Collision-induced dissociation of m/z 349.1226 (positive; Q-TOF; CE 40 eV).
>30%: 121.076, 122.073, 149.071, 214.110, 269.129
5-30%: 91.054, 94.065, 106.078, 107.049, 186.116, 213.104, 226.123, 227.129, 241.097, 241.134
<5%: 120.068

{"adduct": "[M+H]+", "formula": "C17H20N2O4S", "smiles": "Cc1ccc(Oc2ccc(NC(=O)C(C)S(C)(=O)=O)cn2)cc1C"}
